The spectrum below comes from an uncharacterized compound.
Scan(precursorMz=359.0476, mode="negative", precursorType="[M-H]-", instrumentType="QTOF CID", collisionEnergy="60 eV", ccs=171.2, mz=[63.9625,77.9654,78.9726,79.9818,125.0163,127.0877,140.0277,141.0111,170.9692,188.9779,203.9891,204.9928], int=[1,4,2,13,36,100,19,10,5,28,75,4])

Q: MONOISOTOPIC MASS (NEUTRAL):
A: 360.0547
Q: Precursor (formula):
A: C14H16ClN2O5S-
Q: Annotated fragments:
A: 203.9891 C7H7ClNO2S-; 188.9779 C7H6ClO2S-; 127.0877 C6H11N2O-; 125.0163 C7H6Cl-; 79.9818 H2NO2S-
Q: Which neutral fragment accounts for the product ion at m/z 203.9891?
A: C7H9NO3
Q: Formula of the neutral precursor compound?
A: C14H17ClN2O5S
Q: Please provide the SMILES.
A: Clc1cc(C(=O)O)c(C)c(S(=O)(=O)N2CCC(C(N)=O)CC2)c1
